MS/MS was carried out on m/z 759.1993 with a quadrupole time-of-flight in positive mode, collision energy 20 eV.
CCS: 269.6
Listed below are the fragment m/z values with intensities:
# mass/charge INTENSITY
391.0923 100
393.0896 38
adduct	[2M+Na]+
neutral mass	368.1040
formula	C19H17ClN4O2
precursor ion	C38H34Cl2N8NaO4+
